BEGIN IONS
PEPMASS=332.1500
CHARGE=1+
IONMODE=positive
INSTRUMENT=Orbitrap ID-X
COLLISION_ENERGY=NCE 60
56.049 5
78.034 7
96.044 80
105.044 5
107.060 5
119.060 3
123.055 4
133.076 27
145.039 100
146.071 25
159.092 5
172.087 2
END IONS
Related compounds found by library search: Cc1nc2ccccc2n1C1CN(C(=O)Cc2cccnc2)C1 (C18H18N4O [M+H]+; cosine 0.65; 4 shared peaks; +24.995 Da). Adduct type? [M+H]+. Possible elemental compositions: C10H23ClFN5O4 (+1.4 ppm), C19H17N5O (-1.8 ppm), C12H23F2NO7 (-4.6 ppm), C13H22ClN5O3 (+4.9 ppm); 21 CHNOPSFCl formulas within 5 ppm. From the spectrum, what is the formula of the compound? C19H17N5O. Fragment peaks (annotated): 159.092 C10H11N2+; 146.071 C8H8N3+; 145.039 C8H5N2O+; 133.076 C8H9N2+; 56.049 C3H6N+. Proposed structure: Cc1nc2ccccc2n1C1CN(c2cc(=O)n3ccccc3n2)C1.
